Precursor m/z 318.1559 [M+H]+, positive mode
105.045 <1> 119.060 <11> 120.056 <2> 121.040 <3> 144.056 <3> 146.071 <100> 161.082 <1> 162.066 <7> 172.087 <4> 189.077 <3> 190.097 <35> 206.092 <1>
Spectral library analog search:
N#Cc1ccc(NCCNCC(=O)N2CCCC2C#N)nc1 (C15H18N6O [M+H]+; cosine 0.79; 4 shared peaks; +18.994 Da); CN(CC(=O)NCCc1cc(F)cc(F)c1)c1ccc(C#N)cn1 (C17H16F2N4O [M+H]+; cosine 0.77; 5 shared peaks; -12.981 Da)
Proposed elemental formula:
C15H19N5O3
Substructure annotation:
amide, pyridine, morpholine
Assigned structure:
CC(C)NC(=O)c1nc(-c2ccnc(N3CCOCC3)c2)no1
Which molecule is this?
3-[2-(MORPHOLIN-4-YL)PYRIDIN-4-YL]-N-(PROPAN-2-YL)-1,2,4-OXADIAZOLE-5-CARBOXAMIDE
MS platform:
Orbitrap ID-X
CE:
NCE 60%
